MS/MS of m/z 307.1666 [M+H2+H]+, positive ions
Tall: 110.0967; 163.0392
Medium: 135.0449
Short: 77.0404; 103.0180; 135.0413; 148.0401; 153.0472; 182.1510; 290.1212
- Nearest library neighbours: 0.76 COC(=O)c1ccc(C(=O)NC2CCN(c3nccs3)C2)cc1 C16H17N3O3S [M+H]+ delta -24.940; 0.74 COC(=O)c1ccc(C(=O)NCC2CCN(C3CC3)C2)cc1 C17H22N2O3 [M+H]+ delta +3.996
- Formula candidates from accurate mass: C16H20N2O4 (+4.5 ppm), C13H21F5O2 (-8.2 ppm), C13H22ClFN4O (-9.7 ppm); 30 CHNOPSFCl formulas within 10 ppm
- Elemental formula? C16H20N2O4
- Structure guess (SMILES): COC(=O)c1cccc(C(=O)N2CCCCC2CC(N)=O)c1
- Which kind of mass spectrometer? Bruker timsTOF Pro 2
- Which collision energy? stepped 20/40 eV
- CCS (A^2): 175.3
